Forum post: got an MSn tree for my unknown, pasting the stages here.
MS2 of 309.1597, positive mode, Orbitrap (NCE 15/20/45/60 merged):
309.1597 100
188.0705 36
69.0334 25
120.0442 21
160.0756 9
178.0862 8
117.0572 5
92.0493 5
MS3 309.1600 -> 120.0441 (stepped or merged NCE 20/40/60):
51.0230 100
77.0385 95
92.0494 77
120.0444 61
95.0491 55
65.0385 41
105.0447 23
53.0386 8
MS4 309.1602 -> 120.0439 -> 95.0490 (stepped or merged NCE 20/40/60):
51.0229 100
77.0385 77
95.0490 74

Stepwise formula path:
C19H21N2O2+ -(C12H15NO)-> C7H6NO+
Q: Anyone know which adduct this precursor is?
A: [M+H]+
Q: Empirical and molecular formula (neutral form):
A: C19H20N2O2
Q: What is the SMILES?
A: CCN(C(=O)c1cccc(NC(=O)C2CC2)c1)c1ccccc1
